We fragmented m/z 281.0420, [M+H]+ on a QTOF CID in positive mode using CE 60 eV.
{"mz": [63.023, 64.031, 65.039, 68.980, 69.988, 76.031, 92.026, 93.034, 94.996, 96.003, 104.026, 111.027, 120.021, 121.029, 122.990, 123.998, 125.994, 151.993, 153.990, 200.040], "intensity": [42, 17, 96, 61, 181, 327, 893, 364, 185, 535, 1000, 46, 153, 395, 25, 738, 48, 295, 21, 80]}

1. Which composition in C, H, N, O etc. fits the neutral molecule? C12H12N2O2S2
2. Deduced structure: Cc1cnc(NC(=O)c2ccc(S(C)=O)cc2)s1
3. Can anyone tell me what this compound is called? 4-methanesulfinyl-N-(5-methyl-1,3-thiazol-2-yl)benzamide
